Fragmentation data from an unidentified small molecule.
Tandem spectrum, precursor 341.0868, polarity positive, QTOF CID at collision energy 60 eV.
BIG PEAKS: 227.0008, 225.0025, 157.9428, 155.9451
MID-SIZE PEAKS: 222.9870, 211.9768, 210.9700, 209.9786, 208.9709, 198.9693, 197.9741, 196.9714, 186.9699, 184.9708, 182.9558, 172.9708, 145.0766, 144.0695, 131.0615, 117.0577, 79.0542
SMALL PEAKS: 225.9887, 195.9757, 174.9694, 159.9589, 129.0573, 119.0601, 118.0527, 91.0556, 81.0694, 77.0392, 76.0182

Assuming [M+H]+, subtracting the adduct gives 341.0868 - 1.0073 = 340.0795 Da for the neutral.
The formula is C15H21BrN2O2 (+2.6 ppm, RDBE 6).
Explaining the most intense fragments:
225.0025 C9H10BrN2+, loss of C6H12O2
222.9870 C9H8BrN2+, loss of C6H14O2
209.9786 C8H7BrN2+, loss of C7H15O2
208.9709 C8H6BrN2+, loss of C7H16O2
184.9708 C6H6BrN2+, loss of C9H16O2
182.9558 C6H4BrN2+, loss of C9H18O2
155.9451 C5H3BrN+, loss of C10H19NO2
145.0766 C9H9N2+, loss of C6H13BrO2
131.0615 C8H7N2+, loss of C7H15BrO2
Fragmentation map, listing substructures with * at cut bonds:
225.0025 *C1CCCN1c1ccc(Br)cn1
222.9870 *C1CCCN1c1ccc(Br)cn1
209.9786 *CCCN(*)c1ccc(Br)cn1
208.9709 *CCCN(*)c1ccc(Br)cn1
Formula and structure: C15H21BrN2O2; CC1(O)CCOCC1C1CCCN1c1ccc(Br)cn1
